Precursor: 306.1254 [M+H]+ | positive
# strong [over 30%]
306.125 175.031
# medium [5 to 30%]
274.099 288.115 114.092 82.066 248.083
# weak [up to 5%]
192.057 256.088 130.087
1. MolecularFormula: C15H16FN3O3
2. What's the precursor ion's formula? C15H17FN3O3+
3. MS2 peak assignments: 288.115 C15H15FN3O2+, 274.099 C14H13FN3O2+, 175.031 C9H4FN2O+
4. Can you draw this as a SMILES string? COC1CC(CO)N(C(=O)c2cc3nccnc3cc2F)C1
5. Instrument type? Bruker timsTOF Pro 2
6. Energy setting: 20 eV
7. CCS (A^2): 167.1
